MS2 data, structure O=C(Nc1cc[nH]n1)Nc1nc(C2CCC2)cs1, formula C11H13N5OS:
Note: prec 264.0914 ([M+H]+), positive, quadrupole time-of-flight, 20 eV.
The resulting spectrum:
strong (>30%): 155.065
medium (5-30%): 110.036 127.033 181.044 264.093
weak (<5%): 84.057
CCS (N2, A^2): 158.3
